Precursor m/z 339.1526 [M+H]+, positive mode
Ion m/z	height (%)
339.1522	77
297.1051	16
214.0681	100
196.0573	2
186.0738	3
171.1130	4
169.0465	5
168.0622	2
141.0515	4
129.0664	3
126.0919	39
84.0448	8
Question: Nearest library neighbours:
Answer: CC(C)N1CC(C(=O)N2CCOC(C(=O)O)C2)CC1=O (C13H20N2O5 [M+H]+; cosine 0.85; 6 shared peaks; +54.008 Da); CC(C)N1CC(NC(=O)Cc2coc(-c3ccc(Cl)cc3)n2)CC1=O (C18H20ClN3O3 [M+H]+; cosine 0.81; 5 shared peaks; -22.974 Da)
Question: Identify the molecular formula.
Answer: C17H20F2N2O3
Question: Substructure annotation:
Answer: amide; lactam; benzene ring; aryl fluoride
Question: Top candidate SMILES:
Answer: CC(C)N1C(=O)CCC1C(=O)NC1(c2c(F)cccc2F)COC1
Question: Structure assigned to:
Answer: (2S)-N-[3-(2,6-difluorophenyl)oxetan-3-yl]-5-oxo-1-(propan-2-yl)pyrrolidine-2-carboxamide
Question: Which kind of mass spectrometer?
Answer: Bruker timsTOF Pro 2
Question: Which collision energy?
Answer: 20 eV
Question: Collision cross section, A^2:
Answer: 177.1
